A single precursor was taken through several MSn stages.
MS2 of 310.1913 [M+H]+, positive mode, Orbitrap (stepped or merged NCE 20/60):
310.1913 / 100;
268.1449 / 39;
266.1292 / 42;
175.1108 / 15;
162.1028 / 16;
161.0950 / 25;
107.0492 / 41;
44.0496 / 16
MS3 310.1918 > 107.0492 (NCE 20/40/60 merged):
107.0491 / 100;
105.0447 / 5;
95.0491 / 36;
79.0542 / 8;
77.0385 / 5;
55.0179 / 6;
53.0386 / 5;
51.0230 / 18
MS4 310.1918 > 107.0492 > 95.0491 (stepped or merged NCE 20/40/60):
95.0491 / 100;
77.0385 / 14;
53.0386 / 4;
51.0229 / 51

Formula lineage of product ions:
C19H24N3O+ -(C12H17N3)-> C7H7O+ -(C)-> C6H7O+
formula	C19H23N3O
smiles	CC(C)Oc1ccc(Cc2ccc(NC3=NCCN3)cc2)cc1
